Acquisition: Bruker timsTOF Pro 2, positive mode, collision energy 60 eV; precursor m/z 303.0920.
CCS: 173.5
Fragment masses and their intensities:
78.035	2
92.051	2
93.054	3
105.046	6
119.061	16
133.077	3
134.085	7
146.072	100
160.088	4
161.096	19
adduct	[M+H]+
formula	C14H14N4O2S
smiles	Cc1nc2cc(NS(=O)(=O)c3cccnc3)ccc2n1C
